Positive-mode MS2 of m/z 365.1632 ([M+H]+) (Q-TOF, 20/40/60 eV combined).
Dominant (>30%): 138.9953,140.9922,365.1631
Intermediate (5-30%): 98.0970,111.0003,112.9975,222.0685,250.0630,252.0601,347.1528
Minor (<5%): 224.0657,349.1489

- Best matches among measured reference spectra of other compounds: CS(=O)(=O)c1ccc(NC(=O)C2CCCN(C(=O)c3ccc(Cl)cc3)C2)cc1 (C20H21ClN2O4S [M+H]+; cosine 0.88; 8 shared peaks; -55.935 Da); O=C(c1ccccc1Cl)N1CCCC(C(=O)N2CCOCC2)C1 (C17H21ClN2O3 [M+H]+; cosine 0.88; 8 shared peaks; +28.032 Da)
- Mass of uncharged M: 364.1554
- Formulas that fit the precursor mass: C19H25ClN2O3 (+1.5 ppm), C11H22FN8O3P (+6.2 ppm), C16H25FO8 (+7.1 ppm), C9H20F4N8O3 (-9.7 ppm); 80 CHNOPSFCl formulas within 10 ppm
- What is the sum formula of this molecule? C19H25ClN2O3
- Notes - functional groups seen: amide, alcohol, benzene ring, piperidine, aryl chloride
- Deduced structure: CC1(O)CCCN(C(=O)C2CCCN(C(=O)c3ccc(Cl)cc3)C2)C1
- Library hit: 1-[1-(4-chlorobenzoyl)piperidine-3-carbonyl]-3-methylpiperidin-3-ol
